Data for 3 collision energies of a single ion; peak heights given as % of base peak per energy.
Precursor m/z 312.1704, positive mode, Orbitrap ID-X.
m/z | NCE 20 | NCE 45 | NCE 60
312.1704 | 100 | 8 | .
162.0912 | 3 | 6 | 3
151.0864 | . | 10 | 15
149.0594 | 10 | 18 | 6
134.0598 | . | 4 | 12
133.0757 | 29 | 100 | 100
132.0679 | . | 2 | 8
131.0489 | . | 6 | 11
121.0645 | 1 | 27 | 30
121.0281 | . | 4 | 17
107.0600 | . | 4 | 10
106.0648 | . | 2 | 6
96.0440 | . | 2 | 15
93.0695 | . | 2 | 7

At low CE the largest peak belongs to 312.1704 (C18H22N3O2+); by high CE, 133.0757 (C8H9N2+) is largest.
1. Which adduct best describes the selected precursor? [M+H]+
2. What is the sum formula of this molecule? C18H21N3O2
3. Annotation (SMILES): CCOc1ccccc1C(=O)N(C)C1CN(c2ccccn2)C1
